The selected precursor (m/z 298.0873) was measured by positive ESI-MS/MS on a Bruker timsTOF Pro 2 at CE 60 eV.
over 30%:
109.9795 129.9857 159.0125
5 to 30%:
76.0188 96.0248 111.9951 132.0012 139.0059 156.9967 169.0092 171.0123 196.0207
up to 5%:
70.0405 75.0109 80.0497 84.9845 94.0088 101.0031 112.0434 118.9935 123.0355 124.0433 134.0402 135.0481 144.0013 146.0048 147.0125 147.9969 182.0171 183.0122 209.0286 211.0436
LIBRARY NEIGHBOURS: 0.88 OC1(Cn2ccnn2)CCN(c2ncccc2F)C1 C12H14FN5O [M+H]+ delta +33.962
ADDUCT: [M+H]+
CANDIDATE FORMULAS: C12H13ClFN5O (+2.6 ppm), C12H15N3O4S (+5.7 ppm), C8H17FN5O2PS (-8.2 ppm); 42 CHNOPSFCl formulas within 10 ppm
FORMULA: C12H13ClFN5O
FRAGMENTS: 159.0125 C6H5ClFN2+; 129.9857 C5H2ClFN+; 111.9951 C5H3ClN+; 109.9795 C5HClN+; 96.0248 C5H3FN+
SMILES: OC1(Cn2ccnn2)CCN(c2ncc(Cl)cc2F)C1
